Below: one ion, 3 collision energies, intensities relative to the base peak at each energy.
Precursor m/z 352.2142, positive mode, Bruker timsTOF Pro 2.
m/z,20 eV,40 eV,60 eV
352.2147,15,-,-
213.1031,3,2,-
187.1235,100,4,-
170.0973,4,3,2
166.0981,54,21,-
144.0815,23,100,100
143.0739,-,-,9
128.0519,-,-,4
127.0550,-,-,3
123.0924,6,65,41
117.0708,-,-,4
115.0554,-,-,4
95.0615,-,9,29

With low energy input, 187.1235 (C12H15N2+) is the prominent product ion; with high energy input, 144.0815 (C10H10N+) is.
ADDUCT	[M+H]+
FRAGMENTS	187.1235 C12H15N2+, 166.0981 C8H12N3O+, 144.0815 C10H10N+, 123.0924 C7H11N2+, 95.0615 C5H7N2+
FORMULA	C20H25N5O
SMILES	Cc1cc(CC(C)NC(=O)N2CCCn3c(cc4ccccc43)C2)n[nH]1
